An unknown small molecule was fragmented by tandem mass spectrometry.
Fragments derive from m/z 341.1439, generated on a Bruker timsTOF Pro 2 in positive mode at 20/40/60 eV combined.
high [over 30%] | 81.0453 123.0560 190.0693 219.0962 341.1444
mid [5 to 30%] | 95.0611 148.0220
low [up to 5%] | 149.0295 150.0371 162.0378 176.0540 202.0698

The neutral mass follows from [M+H]+ as 341.1439 - 1.0073 = 340.1366 Da.
Accurate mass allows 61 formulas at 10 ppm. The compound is C18H20N4OS (+2.5 ppm, 11 rings plus double bonds).
Fragment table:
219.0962 C12H15N2S+, loss of C6H6N2O
202.0698 C12H12NS+, loss of C6H9N3O
190.0693 C11H12NS+, loss of C7H9N3O
162.0378 C9H8NS+, loss of C9H13N3O
149.0295 C8H7NS+, loss of C10H14N3O
148.0220 C8H6NS+, loss of C10H15N3O
123.0560 C6H7N2O+, loss of C12H14N2S
95.0611 C5H7N2+, loss of C13H14N2OS
81.0453 C4H5N2+, loss of C14H16N2OS
Pretty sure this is O=C(CCc1c[nH]cn1)N1CCCC(c2nc3ccccc3s2)C1 - formula checks out as C18H20N4OS.
